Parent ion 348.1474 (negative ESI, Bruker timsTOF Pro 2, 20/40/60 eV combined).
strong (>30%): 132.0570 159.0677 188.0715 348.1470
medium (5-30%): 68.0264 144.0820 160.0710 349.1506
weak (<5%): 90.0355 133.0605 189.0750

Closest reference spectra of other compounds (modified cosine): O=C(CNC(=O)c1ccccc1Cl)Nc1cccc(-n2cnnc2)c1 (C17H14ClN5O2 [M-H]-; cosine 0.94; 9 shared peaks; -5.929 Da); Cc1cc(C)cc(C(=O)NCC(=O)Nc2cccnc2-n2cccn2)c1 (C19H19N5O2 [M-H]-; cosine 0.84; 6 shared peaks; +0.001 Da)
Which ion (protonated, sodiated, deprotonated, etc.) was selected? [M-H]-
Formula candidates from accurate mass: C19H19N5O2 (+2.3 ppm), C11H23F4N5OS (-3.6 ppm), C15H25ClFN3O3 (-6.2 ppm), C16H29ClNO3P (-7.7 ppm); 54 CHNOPSFCl formulas within 10 ppm
What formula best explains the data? C19H19N5O2
State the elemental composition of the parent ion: C19H18N5O2-
Write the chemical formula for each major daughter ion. 188.0715 C11H10NO2-, 159.0677 C8H7N4-, 144.0820 C10H10N-, 68.0264 C2H2N3-
What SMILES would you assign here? Cc1cc(C)cc(C(=O)NCC(=O)Nc2cccc(-n3cnnc3)c2)c1
